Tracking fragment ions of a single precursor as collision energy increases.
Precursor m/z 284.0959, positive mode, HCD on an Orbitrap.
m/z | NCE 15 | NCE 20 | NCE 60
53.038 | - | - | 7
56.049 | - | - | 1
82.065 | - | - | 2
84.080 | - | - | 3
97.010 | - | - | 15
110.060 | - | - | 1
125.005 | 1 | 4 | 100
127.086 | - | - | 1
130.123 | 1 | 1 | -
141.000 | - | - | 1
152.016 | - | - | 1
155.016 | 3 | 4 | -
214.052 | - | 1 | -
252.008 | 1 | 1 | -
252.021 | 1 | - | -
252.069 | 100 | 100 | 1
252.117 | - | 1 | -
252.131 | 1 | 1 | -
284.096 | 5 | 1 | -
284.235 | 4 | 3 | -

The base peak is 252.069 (C12H14NO3S+) when the collision energy is low and 125.005 (C6H5OS+) when it is high.
adduct: [M+H]+
formula: C13H17NO4S
smiles: COCc1ccsc1C(=O)N1CCCC(C(=O)O)C1
